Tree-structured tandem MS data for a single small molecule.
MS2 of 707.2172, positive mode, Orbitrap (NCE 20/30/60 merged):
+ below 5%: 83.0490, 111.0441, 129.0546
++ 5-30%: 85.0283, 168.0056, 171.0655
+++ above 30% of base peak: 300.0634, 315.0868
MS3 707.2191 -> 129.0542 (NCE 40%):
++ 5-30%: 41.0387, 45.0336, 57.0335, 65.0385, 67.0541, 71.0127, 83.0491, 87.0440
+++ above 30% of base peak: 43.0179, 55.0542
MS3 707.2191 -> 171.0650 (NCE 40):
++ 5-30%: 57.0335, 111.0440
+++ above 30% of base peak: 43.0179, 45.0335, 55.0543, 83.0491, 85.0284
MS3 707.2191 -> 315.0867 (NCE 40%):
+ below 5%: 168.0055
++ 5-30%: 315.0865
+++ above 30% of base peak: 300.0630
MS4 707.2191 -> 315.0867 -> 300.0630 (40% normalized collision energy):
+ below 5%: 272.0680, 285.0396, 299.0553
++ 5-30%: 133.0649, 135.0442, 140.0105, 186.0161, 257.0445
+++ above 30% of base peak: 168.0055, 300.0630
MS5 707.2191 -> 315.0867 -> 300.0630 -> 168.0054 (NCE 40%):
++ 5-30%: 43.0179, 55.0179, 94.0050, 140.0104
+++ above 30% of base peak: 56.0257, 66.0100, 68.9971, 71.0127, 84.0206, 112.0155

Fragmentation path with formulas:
C33H39O17+ -(C27H30O14)-> C6H9O3+
C33H39O17+ -(C25H28O13)-> C8H11O4+
C33H39O17+ -(C16H24O11)-> C17H15O6+ -(CH3)-> C16H12O6+ -(C9H8O)-> C7H4O5+
Q: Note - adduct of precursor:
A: [M+H]+
Q: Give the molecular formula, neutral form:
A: C33H38O17
Q: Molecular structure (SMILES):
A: COc1ccc(-c2cc(=O)c3c(O)c(OC)c(OC4OC(COC5OC(C)C(O)C(OC(C)=O)C5OC(C)=O)C(O)C(O)C4O)cc3o2)cc1
Q: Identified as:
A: Isolinariinn C
